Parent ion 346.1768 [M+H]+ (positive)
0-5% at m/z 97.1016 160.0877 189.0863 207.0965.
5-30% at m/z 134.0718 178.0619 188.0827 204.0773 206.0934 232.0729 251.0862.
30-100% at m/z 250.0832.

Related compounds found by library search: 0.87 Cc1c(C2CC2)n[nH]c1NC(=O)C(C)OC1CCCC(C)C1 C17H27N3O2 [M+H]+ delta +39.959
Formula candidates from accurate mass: C18H23N3O4 (+1.9 ppm), C16H25F2N3OS (+2.6 ppm), C21H22F3N (-2.6 ppm), C9H28N7O3PS (-4.8 ppm), C12H28ClN3O6 (+8.3 ppm); 47 CHNOPSFCl formulas within 10 ppm
What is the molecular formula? C18H23N3O4
Parent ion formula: C18H24N3O4+
Peak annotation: 250.0832 C11H12N3O4+; 232.0729 C11H10N3O3+; 206.0934 C10H12N3O2+; 204.0773 C10H10N3O2+; 188.0827 C10H10N3O+; 178.0619 C8H8N3O2+; 134.0718 C7H8N3+; 97.1016 C7H13+
Total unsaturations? 9
Structure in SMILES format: CC1CCCC(OC(C)C(=O)Nc2cccc(-c3noc(=O)[nH]3)c2)C1
Instrument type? Bruker timsTOF Pro 2
Collision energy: 20 eV
Collision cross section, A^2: 203.0
